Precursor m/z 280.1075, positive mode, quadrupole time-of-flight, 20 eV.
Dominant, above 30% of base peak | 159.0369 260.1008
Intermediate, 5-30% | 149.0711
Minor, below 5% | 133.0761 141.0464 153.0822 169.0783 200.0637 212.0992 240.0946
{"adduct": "[M+H]+", "formula": "C11H13F4N3O", "smiles": "Cn1ncc(C(=O)N(CC(F)F)C2CC2)c1C(F)F"}
